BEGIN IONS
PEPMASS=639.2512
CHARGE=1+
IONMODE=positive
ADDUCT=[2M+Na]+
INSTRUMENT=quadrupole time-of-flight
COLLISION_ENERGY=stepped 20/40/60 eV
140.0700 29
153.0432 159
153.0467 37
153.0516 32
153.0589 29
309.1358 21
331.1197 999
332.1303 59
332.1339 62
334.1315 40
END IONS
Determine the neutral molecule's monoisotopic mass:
308.1307
What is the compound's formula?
C14H20N4O2S
Which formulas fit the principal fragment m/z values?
331.1197 C14H20N4NaO2S+, 153.0467 C5H10N2NaS+, 153.0432 C8H6N2Na+
Substructures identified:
tertiary amine, sulfonamide, benzene ring, pyrrolidine, pyrazole
Library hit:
N-ethyl-1-[(1H-indazol-7-yl)methyl]pyrrolidine-3-sulfonamide
Candidate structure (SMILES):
C1C(S(=O)(=O)NCC)CCN1Cc1cccc2cn[nH]c12
